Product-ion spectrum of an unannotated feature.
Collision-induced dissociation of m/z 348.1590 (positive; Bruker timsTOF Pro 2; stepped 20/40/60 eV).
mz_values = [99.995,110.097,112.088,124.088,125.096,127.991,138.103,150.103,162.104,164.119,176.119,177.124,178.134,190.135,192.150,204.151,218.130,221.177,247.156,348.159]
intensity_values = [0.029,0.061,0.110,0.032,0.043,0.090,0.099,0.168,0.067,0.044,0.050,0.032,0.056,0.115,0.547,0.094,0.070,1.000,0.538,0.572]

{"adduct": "[M+H]+", "neutral_mass": "347.1513", "precursor_ion": "C17H23ClN5O+", "fragments": "247.156 C13H19N4O+, 221.177 C12H21N4+, 192.150 C11H18N3+, 190.135 C11H16N3+, 150.103 C8H12N3+", "formula": "C17H22ClN5O", "rdbe": "9", "groups": "amide, pyrrolidine, aryl chloride", "smiles": "C1CC1C1CN(C(=O)c2cc(Cl)c[nH]2)CC1c1nc(C(C)C)n[nH]1"}
